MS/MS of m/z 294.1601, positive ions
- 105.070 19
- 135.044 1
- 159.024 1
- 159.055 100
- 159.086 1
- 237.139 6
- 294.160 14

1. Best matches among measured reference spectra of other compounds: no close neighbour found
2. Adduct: [M+H]+
3. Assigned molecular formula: C18H19N3O
4. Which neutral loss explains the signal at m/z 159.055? C9H13N
5. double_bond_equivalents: 11
6. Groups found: amide, benzene ring, pyridine, pyrazole
7. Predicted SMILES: c1cc(C)cc2c(C(=O)N(C)Cc3cccc(C)c3)cnn12
8. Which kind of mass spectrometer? Orbitrap ID-X
9. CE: 20% (normalized)
